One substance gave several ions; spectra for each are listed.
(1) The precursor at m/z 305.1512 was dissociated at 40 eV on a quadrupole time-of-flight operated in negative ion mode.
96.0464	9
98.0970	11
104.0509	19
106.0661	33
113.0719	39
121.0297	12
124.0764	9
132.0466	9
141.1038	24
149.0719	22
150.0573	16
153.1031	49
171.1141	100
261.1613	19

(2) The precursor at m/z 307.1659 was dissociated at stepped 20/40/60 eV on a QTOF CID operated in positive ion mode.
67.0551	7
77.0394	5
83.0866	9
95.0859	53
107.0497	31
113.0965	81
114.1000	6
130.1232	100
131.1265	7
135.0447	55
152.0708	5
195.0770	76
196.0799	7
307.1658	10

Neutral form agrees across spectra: 306.1585 from 305.1512 as [M-H]-, 306.1586 from 307.1659 as [M+H]+.
Neutral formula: C16H22N2O4. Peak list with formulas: from the [M+H]+ precursor, 195.0770 C9H11N2O3+; 135.0447 C8H7O2+; 130.1232 C7H16NO+; 113.0965 C7H13O+; 95.0859 C7H11+. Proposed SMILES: CCC1CC(NC(=O)NCc2ccc(C(=O)O)cc2)CCO1. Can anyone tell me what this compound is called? 4-({[(2-ethyloxan-4-yl)carbamoyl]amino}methyl)benzoic acid.
